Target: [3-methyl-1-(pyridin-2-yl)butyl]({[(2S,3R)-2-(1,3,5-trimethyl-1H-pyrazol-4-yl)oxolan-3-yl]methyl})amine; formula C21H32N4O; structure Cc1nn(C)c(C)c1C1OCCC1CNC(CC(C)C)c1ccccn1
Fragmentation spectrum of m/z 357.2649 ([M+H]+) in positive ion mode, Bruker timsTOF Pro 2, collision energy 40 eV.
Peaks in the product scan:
93.0573 | 3 (C6H7N+); 94.0649 | 2 (C6H8N+); 106.0650 | 5 (C7H8N+); 121.0761 | 56 (C7H9N2+); 146.0966 | 3 (C10H12N+); 148.1124 | 100 (C10H14N+); 177.1391 | 43 (C11H17N2+); 181.1342 | 19 (C10H17N2O+)
CCS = 186.7
